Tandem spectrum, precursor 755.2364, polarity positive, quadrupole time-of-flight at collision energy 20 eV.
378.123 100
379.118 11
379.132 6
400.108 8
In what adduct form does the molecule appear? [2M+H]+
Mass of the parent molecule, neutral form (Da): 377.1158
Composition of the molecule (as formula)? C16H19N5O4S
Can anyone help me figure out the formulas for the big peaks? 378.123 C16H20N5O4S+
